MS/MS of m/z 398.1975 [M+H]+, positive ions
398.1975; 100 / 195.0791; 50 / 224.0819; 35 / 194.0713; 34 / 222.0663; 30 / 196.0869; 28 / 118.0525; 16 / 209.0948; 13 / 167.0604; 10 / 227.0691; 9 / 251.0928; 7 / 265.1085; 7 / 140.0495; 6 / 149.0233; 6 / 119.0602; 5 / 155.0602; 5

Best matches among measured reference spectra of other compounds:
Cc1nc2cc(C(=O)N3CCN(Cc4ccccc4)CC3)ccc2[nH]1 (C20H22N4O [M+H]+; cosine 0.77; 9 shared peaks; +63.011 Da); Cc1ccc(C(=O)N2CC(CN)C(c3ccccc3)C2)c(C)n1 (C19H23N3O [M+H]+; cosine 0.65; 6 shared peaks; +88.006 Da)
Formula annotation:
C24H23N5O
Parent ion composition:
C24H24N5O+
What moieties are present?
amide, aniline nitrogen, benzene ring, pyridine, piperazine, imidazole
Canonical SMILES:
Cc1ccccc1N1CCN(C(=O)c2ccc(-n3cnc4ccccc43)nc2)CC1
MS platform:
Orbitrap ID-X, MSn scans merged into one pseudo-MS2
Which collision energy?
stepped or merged NCE 15/20/40/60
